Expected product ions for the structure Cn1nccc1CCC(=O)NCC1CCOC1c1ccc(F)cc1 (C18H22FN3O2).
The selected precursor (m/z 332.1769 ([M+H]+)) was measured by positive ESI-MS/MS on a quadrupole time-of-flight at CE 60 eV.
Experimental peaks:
mz,intensity,formula
83.0603,4,C4H7N2+
95.0604,100,C5H7N2+
109.0448,10,C7H6F+
109.0763,8,C6H9N2+
115.0541,2,C9H7+
119.0603,2,C7H7N2+
133.0454,6,C9H6F+
137.0713,35,C7H9N2O+
145.0452,3,C10H6F+
146.0531,34,C10H7F+
